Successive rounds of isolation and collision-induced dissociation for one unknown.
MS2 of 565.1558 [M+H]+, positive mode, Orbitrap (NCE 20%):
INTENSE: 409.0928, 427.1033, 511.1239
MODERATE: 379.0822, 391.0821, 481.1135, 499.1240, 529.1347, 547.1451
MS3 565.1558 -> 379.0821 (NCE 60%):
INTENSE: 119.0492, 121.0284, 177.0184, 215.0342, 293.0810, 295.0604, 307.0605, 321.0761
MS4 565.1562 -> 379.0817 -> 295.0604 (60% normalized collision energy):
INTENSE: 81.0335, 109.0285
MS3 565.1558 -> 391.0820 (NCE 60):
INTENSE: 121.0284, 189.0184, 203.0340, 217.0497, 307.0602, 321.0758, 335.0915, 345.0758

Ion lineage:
C26H29O14+ -(C5H14O7)-> C21H15O7+ -(C4H4O2)-> C17H11O5+
C26H29O14+ -(C4H14O7)-> C22H15O7+
formula: C26H28O14
np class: Shikimates and Phenylpropanoids > Flavonoids
name: Schaftoside
smiles: O=c1cc(-c2ccc(O)cc2)oc2c(C3OCC(O)C(O)C3O)c(O)c(C3OC(CO)C(O)C(O)C3O)c(O)c12
